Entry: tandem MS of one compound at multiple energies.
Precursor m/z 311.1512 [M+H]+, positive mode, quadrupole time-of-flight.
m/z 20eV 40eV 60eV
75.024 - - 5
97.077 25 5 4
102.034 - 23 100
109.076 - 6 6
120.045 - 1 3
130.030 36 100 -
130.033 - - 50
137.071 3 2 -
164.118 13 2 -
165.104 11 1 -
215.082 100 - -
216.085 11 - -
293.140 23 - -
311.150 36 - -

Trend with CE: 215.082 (C12H11N2O2+) dominant early, 102.034 (C7H4N+) dominant late.
State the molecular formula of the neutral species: C17H18N4O2. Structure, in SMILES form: c1cc(C(=O)NC2CCOC2c2cnn(C)c2C)ccc1C#N.
